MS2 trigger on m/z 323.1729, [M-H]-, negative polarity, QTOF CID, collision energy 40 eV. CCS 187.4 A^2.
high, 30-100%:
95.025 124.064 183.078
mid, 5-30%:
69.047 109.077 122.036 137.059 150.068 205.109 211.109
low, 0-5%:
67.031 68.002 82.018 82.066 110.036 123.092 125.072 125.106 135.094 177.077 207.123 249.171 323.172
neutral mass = 324.1798
candidate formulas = C15H30ClFN2S (-0.2 ppm), C15H24N4O4 (+1.3 ppm), C13H26F2N4OS (+2.0 ppm); 27 CHNOPSFCl formulas within 10 ppm
formula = C15H24N4O4
smiles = CCCc1noc(CN2CCN(C3(C(=O)O)CCOC3)CC2)n1
